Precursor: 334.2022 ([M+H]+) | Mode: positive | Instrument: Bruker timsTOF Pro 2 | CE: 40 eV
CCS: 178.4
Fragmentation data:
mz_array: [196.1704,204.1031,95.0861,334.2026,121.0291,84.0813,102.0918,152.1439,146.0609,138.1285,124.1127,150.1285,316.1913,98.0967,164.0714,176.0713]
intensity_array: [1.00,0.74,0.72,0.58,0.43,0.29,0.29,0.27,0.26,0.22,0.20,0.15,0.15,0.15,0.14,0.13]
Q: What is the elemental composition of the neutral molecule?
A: C19H27NO4
Q: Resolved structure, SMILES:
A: CC1CN(CCOc2ccccc2C(=O)O)CC2(CCCCC2)O1
